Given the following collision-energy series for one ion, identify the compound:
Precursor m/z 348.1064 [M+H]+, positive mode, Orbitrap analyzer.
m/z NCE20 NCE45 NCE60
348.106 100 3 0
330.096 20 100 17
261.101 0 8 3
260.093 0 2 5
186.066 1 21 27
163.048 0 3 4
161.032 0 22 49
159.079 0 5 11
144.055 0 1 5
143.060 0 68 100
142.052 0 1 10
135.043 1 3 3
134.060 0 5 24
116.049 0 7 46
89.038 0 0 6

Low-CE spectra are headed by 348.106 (C16H13F3N5O+); high-CE spectra are headed by 143.060 (C9H7N2+).
Fragments: 330.096 C16H11F3N5+, 186.066 C10H8N3O+, 161.032 C6H4F3N2+, 159.079 C9H9N3+, 143.060 C9H7N2+
Formula: C16H12F3N5O
Smiles: FC(F)(F)c1cc(C(=O)Nc2cccc(-c3ccn[nH]3)c2)nc(C)n1
